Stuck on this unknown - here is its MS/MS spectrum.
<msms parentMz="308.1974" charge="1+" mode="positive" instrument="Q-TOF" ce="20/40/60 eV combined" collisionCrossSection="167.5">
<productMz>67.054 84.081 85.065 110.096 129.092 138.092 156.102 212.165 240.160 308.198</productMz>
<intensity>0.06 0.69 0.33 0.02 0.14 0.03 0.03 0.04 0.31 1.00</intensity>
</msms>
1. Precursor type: [M+H]+
2. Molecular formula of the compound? C16H25N3O3
3. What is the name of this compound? 1-[3-(1H-imidazol-1-yl)piperidin-1-yl]-2-[(oxolan-2-yl)methoxy]propan-1-one
4. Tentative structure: CC(OCC1CCCO1)C(=O)N1CCCC(n2ccnc2)C1
